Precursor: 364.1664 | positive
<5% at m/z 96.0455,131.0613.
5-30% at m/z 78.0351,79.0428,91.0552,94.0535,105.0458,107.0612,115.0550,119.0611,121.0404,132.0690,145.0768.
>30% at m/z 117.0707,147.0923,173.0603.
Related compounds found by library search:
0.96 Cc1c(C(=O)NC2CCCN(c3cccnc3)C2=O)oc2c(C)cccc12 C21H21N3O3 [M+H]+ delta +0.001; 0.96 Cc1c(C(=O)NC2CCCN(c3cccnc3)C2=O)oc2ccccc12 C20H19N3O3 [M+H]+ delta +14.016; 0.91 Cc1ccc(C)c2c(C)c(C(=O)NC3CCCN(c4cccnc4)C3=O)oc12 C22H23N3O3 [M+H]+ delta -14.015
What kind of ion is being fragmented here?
[M+H]+
Monoisotopic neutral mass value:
363.1583
What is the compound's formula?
C21H21N3O3
Annotated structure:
Cc1cc2cc(C(=O)NC3CCCN(c4cccnc4)C3=O)oc2cc1C
Instrument:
Bruker timsTOF Pro 2
CE:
60 eV
CCS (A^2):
199.1
